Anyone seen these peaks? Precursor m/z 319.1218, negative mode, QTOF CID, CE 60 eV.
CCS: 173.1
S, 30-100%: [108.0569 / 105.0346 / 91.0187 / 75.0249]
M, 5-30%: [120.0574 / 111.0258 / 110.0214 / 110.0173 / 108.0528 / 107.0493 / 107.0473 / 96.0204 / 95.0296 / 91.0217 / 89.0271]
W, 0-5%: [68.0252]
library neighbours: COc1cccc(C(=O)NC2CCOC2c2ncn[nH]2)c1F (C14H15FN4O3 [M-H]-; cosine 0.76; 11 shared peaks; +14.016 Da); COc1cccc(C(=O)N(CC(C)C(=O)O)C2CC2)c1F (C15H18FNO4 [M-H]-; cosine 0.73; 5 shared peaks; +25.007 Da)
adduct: [M-H]-
neutral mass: 320.1285
formula: C15H17FN4O3
fragments: 108.0569 C5H6N3-, 105.0346 C7H5O-, 91.0187 C6H3O-
rdbe: 9
groups: amide; methoxy; benzene ring; aryl fluoride
smiles: COc1cccc(C(=O)NCC2CCOC2c2ncn[nH]2)c1F
